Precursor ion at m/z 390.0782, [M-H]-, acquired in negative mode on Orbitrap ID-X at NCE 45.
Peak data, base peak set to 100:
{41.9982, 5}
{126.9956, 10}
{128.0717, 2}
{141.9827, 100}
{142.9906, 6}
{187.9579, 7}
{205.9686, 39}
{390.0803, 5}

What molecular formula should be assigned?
C16H22ClNO6S
Output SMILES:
COCC(C)Oc1ccc(Cl)cc1S(=O)(=O)NC(=O)C1CCCOC1
